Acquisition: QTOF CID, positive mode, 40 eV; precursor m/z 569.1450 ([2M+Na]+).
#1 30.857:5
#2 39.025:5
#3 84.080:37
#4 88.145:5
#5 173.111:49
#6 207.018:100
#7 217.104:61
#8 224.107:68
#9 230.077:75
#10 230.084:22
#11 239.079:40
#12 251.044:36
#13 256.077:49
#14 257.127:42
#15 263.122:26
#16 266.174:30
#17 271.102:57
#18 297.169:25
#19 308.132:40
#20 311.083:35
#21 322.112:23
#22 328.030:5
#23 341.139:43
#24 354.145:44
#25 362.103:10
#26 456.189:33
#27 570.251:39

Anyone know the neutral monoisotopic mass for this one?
273.0768
Top-ranked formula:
C12H16ClNO4
What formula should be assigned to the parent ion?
C24H32Cl2N2NaO8+
What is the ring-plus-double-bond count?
5
Functional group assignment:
carboxylic acid; amide; furan; aryl chloride
Compound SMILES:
C(NC(=O)c1ccc(Cl)o1)C(CC)(CC)C(=O)O
